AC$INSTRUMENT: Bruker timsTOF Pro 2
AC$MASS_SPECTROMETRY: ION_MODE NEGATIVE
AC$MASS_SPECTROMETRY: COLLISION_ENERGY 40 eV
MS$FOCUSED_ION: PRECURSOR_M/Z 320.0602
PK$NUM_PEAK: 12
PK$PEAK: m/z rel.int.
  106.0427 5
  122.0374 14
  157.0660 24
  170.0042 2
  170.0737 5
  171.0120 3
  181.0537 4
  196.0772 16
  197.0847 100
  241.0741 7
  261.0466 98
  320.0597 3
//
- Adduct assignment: [M-H]-
- Suggest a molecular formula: C15H15NO5S
- Structure, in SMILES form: COc1ccc(S(=O)(=O)Nc2ccc(C(=O)O)cc2)cc1C
